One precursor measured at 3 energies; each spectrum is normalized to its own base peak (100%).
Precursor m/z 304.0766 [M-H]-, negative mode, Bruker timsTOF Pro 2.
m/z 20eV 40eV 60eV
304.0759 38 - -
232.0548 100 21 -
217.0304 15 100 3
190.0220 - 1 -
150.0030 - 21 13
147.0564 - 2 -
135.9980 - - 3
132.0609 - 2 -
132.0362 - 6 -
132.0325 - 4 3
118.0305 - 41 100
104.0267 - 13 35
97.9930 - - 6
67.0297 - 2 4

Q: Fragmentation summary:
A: 232.0548 C11H10N3OS-
Q: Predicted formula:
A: C14H15N3O3S
Q: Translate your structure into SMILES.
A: c1cc(OC)ccc1-c1nnc(N2CCCC2C(=O)O)s1
Q: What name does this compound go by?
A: 1-[5-(4-methoxyphenyl)-1,3,4-thiadiazol-2-yl]pyrrolidine-2-carboxylic acid
